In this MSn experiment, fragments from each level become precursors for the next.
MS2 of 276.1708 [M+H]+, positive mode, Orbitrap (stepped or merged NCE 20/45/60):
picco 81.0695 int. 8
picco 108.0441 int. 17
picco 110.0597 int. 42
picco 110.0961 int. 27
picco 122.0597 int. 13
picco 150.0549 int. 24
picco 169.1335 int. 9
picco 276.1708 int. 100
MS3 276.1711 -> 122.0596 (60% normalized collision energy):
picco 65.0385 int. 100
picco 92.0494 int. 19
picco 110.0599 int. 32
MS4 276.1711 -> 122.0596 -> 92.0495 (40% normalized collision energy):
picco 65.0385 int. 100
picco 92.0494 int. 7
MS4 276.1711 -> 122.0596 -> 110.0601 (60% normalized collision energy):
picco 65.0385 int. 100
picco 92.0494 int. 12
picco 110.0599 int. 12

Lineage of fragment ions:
C15H22N3O2+ -(C8H14N2O)-> C7H8NO+ -(CH2O)-> C6H6N+
C15H22N3O2+ -(C8H14N2O)-> C7H8NO+ -(C)-> C6H8NO+
1. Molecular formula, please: C15H21N3O2
2. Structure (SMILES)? O=C(COCc1ccccn1)NC12CCCC1NCC2
